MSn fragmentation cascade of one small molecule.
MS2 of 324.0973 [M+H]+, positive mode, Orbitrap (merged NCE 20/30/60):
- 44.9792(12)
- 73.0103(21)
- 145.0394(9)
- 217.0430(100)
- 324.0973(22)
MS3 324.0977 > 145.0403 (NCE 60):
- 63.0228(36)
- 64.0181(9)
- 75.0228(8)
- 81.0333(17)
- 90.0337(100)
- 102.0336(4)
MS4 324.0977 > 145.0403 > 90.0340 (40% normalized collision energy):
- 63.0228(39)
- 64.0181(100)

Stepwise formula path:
C15H16F2N3OS+ -(C7H11F2NS)-> C8H5N2O+ -(C2HNO)-> C6H4N+
FORMULA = C15H15F2N3OS
SMILES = Cc1csc(-c2ccc(NC(=O)N3CCC(F)(F)C3)cc2)n1
